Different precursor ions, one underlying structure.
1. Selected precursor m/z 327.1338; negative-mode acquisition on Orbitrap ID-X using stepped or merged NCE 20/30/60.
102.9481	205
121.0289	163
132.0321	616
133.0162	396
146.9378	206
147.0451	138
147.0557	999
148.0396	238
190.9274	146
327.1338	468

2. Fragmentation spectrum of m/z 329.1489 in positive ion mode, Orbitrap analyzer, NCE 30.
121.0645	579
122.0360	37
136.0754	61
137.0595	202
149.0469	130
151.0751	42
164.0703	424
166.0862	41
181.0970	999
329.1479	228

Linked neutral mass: 328.1411 from 327.1338 as [M-H]-, 328.1416 from 329.1489 as [M+H]+
Formula	C18H20N2O4
Fragments	from the [M-H]- precursor, 148.0396 C8H6NO2-, 147.0557 C8H7N2O-, 147.0451 C9H7O2-, 121.0289 C7H5O2-
Smiles	COc1ccc(CC(=O)NN=Cc2cccc(OC)c2OC)cc1
Name	N'-(2,3-dimethoxybenzylidene)-2-(4-methoxyphenyl)acetohydrazide
